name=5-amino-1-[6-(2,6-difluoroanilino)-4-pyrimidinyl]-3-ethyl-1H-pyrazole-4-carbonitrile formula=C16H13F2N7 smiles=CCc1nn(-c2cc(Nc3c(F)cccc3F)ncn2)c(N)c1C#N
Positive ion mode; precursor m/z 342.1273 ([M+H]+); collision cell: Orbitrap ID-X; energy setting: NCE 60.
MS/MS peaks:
Mass | I(rel) | Ion
---: | ---: | ---:
45.0447 | 27 | 
93.0446 | 12 | C5H5N2+
120.0554 | 32 | C6H6N3+
121.0507 | 11 | C5H5N4+
129.0382 | 13 | C6H5F2N+
133.0507 | 8 | C6H5N4+
152.0305 | 10 | 
155.0413 | 11 | 
161.0820 | 9 | 
176.0618 | 8 | 
179.0415 | 100 | 
203.0726 | 41 | 
207.0603 | 55 | 
222.0711 | 7 | 
223.0790 | 14 | 
239.0499 | 8 | 
248.0740 | 10 | 
297.0696 | 21 | C14H7F2N6+
298.0899 | 29 | C15H10F2N5+
